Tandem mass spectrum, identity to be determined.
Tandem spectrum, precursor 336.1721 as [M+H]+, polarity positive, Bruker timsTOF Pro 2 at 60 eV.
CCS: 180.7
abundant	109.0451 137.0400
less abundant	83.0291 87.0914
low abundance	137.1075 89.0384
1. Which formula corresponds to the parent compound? C17H22FN3O3
2. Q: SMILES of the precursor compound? CC(=O)N1CCN(C(=O)CCNC(=O)c2cc(F)ccc2C)CC1
